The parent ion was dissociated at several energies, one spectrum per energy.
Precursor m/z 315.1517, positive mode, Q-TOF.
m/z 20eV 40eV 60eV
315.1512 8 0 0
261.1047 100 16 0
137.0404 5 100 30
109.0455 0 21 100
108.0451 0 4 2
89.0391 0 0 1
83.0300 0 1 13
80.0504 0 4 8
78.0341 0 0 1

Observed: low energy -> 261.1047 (C14H14FN2O2+) base peak; high energy -> 109.0455 (C7H6F+) base peak.
1. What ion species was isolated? [M+H]+
2. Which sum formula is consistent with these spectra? C18H19FN2O2
3. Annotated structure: n1ccc(CNC(=O)c2cc(F)ccc2C)cc1OCC1CC1
4. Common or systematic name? N-{[2-(cyclopropylmethoxy)pyridin-4-yl]methyl}-5-fluoro-2-methylbenzamide
